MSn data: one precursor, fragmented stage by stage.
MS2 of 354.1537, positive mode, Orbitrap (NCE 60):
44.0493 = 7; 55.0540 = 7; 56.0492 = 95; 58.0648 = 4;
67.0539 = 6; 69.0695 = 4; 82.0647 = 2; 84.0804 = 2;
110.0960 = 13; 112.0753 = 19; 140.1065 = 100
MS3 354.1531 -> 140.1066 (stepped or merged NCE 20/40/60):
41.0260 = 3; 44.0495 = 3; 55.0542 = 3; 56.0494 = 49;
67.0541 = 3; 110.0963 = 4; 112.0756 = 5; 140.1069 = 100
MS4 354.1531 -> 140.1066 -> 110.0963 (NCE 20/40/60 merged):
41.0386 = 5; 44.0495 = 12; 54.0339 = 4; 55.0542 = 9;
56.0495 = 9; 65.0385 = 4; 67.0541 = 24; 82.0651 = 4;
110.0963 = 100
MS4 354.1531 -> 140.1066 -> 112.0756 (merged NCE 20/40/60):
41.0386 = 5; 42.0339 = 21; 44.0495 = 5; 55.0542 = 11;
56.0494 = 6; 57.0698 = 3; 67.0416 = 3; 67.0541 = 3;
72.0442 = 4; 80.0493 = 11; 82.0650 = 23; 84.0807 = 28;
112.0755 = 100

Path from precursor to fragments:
C16H19F3N5O+ -(C8H5F3N4)-> C8H14NO+ -(CH2O)-> C7H12N+
C16H19F3N5O+ -(C8H5F3N4)-> C8H14NO+ -(C2H4)-> C6H10NO+
ADDUCT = [M+H]+
FORMULA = C16H18F3N5O
SMILES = FC(F)(F)c1ccc(-n2nnnc2CN2CCOC3(CCC3)C2)cc1
